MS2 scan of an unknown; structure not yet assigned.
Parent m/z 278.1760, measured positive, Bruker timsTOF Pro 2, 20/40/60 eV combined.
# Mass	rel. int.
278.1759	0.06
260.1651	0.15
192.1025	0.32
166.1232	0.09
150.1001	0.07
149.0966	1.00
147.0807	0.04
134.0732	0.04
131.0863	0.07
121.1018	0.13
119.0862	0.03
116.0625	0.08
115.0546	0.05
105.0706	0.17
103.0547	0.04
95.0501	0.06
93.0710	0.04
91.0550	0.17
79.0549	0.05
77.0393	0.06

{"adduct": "[M+H]+", "formula": "C16H23NO3", "groups": "amide; phenol; alcohol; benzene ring", "smiles": "Cc1cc(CCNC(=O)C2(O)CCCC2)cc(C)c1O"}
